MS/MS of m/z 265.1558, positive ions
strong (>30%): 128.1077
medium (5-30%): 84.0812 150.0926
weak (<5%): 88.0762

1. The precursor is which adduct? [M+H]+
2. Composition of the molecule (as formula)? C14H20N2O3
3. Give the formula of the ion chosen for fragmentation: C14H21N2O3+
4. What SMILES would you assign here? CC(C)(C(=O)Nc1ccc(O)cc1)N1CCOCC1
5. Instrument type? Bruker timsTOF Pro 2
6. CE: 40 eV
